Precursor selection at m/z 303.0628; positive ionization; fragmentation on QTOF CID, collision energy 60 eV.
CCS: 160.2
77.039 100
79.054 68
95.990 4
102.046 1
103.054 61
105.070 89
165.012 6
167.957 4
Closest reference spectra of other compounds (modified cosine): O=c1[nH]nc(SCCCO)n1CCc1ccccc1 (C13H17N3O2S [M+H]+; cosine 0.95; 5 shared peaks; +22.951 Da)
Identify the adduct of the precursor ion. [M+H]+
Formula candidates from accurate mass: C12H15O7P (-0.1 ppm), C15H14N2OS2 (+2.5 ppm), C11H11F5O4 (-7.4 ppm), C9H10F4N2O5 (+9.7 ppm); 67 CHNOPSFCl formulas within 10 ppm
Neutral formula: C15H14N2OS2
Canonical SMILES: Cn1c(SCCc2ccccc2)nc2ccsc2c1=O
